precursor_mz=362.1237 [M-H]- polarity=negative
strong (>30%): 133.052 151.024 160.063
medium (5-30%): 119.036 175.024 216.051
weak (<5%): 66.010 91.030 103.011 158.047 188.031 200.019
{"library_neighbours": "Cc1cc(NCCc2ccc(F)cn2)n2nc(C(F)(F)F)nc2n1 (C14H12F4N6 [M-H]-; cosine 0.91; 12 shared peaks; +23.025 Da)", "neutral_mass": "363.1307", "formula": "C17H16F3N5O", "smiles": "Cc1cc(NCC2CCOc3ccccc32)n2nc(C(F)(F)F)nc2n1", "instrument": "Bruker timsTOF Pro 2", "collision_energy": "60 eV", "ccs": "186.7"}
